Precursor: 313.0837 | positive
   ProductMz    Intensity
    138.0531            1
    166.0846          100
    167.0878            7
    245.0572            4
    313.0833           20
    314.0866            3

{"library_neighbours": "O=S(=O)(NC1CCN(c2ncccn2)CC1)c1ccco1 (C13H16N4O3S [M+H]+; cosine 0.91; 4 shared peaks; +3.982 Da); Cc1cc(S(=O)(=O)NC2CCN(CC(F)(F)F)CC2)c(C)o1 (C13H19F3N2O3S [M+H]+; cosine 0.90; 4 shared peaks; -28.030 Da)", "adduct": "[M+H]+", "neutral_mass": "312.0755", "candidate_formulas": "C8H17ClN6O3S (-2.3 ppm), C11H15F3N2O3S (+2.8 ppm), C7H15F3N2O8 (-5.2 ppm), C6H16ClF3N6OS (+5.5 ppm), C9H15ClF2N6S (+9.2 ppm); 66 CHNOPSFCl formulas within 10 ppm", "formula": "C11H15F3N2O3S", "precursor_ion": "C11H16F3N2O3S+", "smiles": "FC(F)(F)CN1CCC(NS(=O)(=O)c2ccco2)CC1", "name": "N-[1-(2,2,2-trifluoroethyl)piperidin-4-yl]furan-2-sulfonamide", "instrument": "Bruker timsTOF Pro 2", "collision_energy": "20 eV", "ccs": "158.6"}
